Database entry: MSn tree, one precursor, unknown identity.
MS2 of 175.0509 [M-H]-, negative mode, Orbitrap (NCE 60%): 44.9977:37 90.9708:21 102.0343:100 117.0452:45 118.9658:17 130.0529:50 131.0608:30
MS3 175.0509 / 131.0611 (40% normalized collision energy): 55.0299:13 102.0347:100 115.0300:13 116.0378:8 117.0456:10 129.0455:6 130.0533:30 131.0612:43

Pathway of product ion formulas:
C9H7N2O2-, minus CO2 gives C8H7N2-
Formula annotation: C9H8N2O2. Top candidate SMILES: Cn1cnc2cccc(C(=O)O)c21.
